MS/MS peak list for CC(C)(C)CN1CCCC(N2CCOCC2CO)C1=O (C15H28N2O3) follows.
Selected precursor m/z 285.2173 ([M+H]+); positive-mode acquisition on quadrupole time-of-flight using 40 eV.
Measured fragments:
DOMINANT at m/z 140.144 / 170.118.
INTERMEDIATE at m/z 70.066 / 112.076 / 142.159 / 181.170.
MINOR at m/z 114.092 / 139.099.
